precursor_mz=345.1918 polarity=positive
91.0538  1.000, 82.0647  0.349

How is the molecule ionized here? [M+H]+
How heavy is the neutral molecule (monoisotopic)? 344.1848
Formula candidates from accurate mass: C14H29FO8 (-0.4 ppm), C18H24N4O3 (-0.9 ppm), C9H26FN8O3P (-1.2 ppm), C13H24F4N4O2 (+2.9 ppm), C15H30F2O4S (+3.6 ppm); 23 CHNOPSFCl formulas within 5 ppm
Suggest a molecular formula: C18H24N4O3
Main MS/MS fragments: 91.0538 C7H7+, 82.0647 C5H8N+
Groups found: methoxy; urea; benzene ring; pyrrolidine; pyrazole
Compound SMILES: COCC1CC(OC)CN1C(=O)Nc1cnn(Cc2ccccc2)c1
Which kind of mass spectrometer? Orbitrap ID-X
Energy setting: NCE 60
